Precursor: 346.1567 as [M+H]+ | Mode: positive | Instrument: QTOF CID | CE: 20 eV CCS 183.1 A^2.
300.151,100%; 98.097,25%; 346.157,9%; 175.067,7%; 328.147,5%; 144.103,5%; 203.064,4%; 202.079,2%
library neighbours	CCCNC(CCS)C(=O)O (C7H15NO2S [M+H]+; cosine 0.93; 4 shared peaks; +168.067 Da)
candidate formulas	C18H20FN3O3 (+1.6 ppm), C15H25Cl2N5 (+2.1 ppm), C15H24ClF4NO (+3.4 ppm), C10H24FN5O5S (+3.5 ppm), C14H24F4NO2P (+3.9 ppm); 59 CHNOPSFCl formulas within 10 ppm
formula	C18H20FN3O3
smiles	O=C(Cc1ccn(-c2ccc(F)cc2)n1)NC1(C(=O)O)CCCCC1
name	1-{2-[1-(4-fluorophenyl)-1H-pyrazol-3-yl]acetamido}cyclohexane-1-carboxylic acid
